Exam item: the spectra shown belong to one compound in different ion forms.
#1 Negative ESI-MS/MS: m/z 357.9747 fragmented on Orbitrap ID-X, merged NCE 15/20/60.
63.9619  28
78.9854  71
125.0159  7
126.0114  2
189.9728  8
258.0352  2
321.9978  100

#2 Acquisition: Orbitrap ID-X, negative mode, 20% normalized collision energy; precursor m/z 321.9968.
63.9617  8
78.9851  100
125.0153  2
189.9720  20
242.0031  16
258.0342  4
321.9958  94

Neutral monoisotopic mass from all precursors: 323.0053 from 357.9747 as [M+Cl]-, 323.0041 from 321.9968 as [M-H]-.
Question: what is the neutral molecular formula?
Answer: C11H14ClNO4S2
Question: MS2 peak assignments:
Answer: from the [M-H]- precursor, 258.0342 C11H13ClNO2S-, 242.0031 C10H9ClNO2S-, 189.9720 C6H5ClNO2S-, 78.9851 CH3O2S-, 63.9617 O2S-
Question: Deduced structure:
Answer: S1(=O)(=O)CCC(C)(NS(=O)(=O)c2ccc(Cl)cc2)C1
